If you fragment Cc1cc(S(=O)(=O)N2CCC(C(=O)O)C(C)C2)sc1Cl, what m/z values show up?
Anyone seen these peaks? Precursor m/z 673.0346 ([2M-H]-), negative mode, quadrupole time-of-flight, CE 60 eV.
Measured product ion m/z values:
strong (>30%): 130.9721 [C5H4ClS-] 194.9346 [C5H4ClO2S2-]
medium (5-30%): 209.9456 [C5H5ClNO2S2-]
weak (<5%): 186.9790
CCS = 233.8
